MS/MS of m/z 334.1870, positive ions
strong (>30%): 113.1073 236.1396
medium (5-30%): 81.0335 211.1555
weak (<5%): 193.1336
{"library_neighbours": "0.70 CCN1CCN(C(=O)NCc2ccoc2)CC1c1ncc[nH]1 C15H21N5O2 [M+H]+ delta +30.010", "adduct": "[M+H]+", "candidate_formulas": "C14H25F2N5S (-0.4 ppm), C16H23N5O3 (-1.1 ppm), C12H27F3N3O2P (+1.3 ppm), C16H26ClF2N3 (+4.2 ppm); 13 CHNOPSFCl formulas within 5 ppm", "formula": "C16H23N5O3", "smiles": "CCc1noc(C(C)N2CCN(C(=O)NCc3ccco3)CC2)n1", "instrument": "Orbitrap ID-X", "collision_energy": "NCE 20%"}
